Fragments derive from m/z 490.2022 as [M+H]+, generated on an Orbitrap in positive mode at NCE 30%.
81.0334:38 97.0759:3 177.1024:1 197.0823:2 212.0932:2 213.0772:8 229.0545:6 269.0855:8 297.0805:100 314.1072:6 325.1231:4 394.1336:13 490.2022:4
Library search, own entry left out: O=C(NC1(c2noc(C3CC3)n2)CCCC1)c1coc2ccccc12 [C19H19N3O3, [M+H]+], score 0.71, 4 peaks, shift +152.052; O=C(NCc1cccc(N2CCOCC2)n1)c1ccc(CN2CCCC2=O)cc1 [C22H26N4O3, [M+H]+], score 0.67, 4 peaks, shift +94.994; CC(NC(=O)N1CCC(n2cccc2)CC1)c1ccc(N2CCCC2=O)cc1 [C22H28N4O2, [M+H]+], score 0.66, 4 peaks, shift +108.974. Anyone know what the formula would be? C25H27N7O2S. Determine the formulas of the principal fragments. 394.1336 C20H20N5O2S+; 297.0805 C15H13N4OS+; 81.0334 C5H5O+. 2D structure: Cc1cc(C)nn1CCc1nc2c3ccccc3nc(SC(CC)C(=O)NCc3ccco3)n2n1.
